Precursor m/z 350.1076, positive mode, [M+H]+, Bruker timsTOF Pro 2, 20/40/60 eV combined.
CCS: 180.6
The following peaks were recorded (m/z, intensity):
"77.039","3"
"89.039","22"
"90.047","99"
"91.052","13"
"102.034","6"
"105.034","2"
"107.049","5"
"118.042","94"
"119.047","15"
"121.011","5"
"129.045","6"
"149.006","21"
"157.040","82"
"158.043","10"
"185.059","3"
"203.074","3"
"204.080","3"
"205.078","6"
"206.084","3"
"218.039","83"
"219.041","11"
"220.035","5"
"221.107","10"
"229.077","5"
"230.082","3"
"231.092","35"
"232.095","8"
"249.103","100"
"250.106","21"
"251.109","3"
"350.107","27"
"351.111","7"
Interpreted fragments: 249.103 C16H13N2O+; 218.039 C10H8N3OS+; 90.047 C7H6+. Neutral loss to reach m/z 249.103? C2H3N3S. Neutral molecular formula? C18H15N5OS. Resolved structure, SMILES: Cc1ccc(C#N)cc1NC(=O)c1ccc(CSc2nnc[nH]2)cc1.
